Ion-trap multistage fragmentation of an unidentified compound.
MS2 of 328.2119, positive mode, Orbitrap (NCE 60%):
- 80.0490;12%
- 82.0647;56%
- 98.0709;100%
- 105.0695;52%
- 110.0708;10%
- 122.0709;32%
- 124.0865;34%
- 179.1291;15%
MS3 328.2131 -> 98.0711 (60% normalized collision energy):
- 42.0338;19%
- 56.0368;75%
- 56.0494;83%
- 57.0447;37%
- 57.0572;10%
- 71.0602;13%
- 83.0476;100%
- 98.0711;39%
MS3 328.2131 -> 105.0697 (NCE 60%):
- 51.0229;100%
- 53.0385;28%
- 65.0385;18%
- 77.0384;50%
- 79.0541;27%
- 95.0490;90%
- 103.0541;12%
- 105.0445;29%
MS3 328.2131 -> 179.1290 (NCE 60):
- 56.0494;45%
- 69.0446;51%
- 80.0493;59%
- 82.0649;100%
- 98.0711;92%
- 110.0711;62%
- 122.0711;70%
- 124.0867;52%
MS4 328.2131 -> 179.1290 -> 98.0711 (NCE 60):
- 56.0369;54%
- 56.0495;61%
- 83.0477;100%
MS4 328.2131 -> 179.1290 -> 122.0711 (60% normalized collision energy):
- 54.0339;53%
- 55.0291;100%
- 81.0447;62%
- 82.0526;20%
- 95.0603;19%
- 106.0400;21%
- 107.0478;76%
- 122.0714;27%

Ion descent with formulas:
C18H26N5O+ -(C14H18N2O)-> C4H8N3+
C18H26N5O+ -(C10H17N5O)-> C8H9+
C18H26N5O+ -(C9H11NO)-> C9H15N4+ -(C5H7N)-> C4H8N3+
C18H26N5O+ -(C9H11NO)-> C9H15N4+ -(C3H7N)-> C6H8N3+
Adduct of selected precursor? [M+H]+. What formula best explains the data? C18H25N5O. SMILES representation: Cc1ccc(CNC(=O)CN2CCN(c3nccn3C)CC2)cc1.
